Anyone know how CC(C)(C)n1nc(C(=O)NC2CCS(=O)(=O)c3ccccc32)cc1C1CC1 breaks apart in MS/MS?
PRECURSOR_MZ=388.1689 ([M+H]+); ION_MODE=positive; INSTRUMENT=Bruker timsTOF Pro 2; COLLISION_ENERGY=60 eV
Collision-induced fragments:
Product m/z = 135.0559, 116.0626, 77.0390, 115.0547, 91.0545, 134.0189, 151.0218
Relative intensity = 1.00, 0.15, 0.11, 0.09, 0.06, 0.05, 0.03
label = C7H7N2O+, C9H8+, C6H5+, C9H7+, C7H7+, C8H6S+, C8H7OS+
Collision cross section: 196.4
